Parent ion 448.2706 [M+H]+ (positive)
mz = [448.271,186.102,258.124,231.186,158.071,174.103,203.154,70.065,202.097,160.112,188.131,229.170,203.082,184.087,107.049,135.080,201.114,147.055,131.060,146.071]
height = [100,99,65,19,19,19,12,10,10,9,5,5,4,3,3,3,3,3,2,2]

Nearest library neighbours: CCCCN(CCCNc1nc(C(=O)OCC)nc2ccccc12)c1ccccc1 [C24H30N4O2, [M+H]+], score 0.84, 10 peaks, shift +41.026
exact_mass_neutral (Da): 447.2634
Empirical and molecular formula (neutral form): C26H33N5O2
Product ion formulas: 258.124 C14H16N3O2+; 231.186 C15H23N2+; 186.102 C11H12N3+; 174.103 C10H12N3+; 158.071 C9H8N3+
Candidate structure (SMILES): CCOC(=O)c1nc(NCCCN2CCN(c3cc(C)ccc3C)CC2)c2ccccc2n1
Instrument: Orbitrap ID-X
CE: stepped or merged NCE 20/45/60
